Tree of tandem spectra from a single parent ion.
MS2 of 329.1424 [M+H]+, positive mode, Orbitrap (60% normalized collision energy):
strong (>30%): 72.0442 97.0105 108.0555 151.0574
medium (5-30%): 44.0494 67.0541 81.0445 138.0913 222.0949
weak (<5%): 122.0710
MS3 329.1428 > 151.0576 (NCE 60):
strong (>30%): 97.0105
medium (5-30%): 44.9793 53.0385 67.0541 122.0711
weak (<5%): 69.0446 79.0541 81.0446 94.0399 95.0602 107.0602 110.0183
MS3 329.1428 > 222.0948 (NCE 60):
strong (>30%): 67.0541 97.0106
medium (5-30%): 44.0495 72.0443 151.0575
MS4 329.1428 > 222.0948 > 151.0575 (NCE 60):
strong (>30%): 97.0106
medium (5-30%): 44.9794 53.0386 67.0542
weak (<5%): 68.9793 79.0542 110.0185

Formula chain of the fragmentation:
C17H21N4OS+ -(C8H10N4O)-> C9H11S+
C17H21N4OS+ -(C5H5N3)-> C12H16NOS+ -(C3H5NO)-> C9H11S+
formula: C17H20N4OS
smiles: O=C(NCCn1ccn2nccc12)C1(c2cccs2)CCCC1
